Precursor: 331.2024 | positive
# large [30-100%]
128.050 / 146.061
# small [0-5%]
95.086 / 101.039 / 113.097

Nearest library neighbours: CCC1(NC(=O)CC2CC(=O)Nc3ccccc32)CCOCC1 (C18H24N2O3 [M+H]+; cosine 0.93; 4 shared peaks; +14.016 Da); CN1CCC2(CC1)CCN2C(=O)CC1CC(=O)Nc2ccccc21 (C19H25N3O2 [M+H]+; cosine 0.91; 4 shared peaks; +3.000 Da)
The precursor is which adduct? [M+H]+
Mass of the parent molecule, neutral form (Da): 330.1943
Possible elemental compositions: C12H26N8OS (+0.3 ppm), C14H29F3N2OS (-0.4 ppm), C19H26N2O3 (+2.4 ppm), C16H30ClF3O (+4.2 ppm), C14H27ClN6O (+5.0 ppm); 26 CHNOPSFCl formulas within 10 ppm
Which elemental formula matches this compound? C19H26N2O3
Assigned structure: CN(CCC1CCOCC1)C(=O)CC1CC(=O)Nc2ccccc21
Instrument: Bruker timsTOF Pro 2
Which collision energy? 60 eV
CCS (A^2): 173.0
